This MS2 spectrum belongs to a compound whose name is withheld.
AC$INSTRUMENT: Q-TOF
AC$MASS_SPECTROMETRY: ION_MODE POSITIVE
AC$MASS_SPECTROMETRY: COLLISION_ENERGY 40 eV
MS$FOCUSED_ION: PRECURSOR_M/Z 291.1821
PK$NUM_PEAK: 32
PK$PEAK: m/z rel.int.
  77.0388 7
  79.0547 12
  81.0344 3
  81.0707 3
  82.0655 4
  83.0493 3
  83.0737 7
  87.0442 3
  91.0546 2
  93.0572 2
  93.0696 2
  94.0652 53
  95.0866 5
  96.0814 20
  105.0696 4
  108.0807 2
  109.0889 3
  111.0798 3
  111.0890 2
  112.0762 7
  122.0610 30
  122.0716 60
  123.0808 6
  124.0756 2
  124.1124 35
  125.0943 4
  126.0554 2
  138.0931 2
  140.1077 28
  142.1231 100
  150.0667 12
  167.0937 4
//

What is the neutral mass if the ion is [M+H]+? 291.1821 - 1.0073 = 290.1748 Da.
Accurate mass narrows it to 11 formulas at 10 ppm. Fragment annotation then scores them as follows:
C8H22N10S -0.5 ppm, 94%
C15H22N4O2 +1.9 ppm, 100%
C13H27N2O3P -3.8 ppm, 89%
C8H19FN10O +7.2 ppm, 97%
Fragments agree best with C15H22N4O2, which has 7 rings plus double bonds and a +1.9 ppm error.
Assigned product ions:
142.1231 C8H16NO+, loss of C7H7N3O
124.1124 C8H14N+, loss of C7H9N3O2
122.0716 C6H8N3+, loss of C9H15NO2
122.0610 C7H8NO+, loss of C8H15N3O
94.0652 C6H8N+, loss of C9H15N3O2
Fragment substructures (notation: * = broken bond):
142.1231 *N1CCCC1C1CCCO1
122.0716 *C1CCCc2[nH]nnc21
Note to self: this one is O=C(C1CCCc2[nH]nnc21)N1CCCC1C1CCCO1, C15H22N4O2.
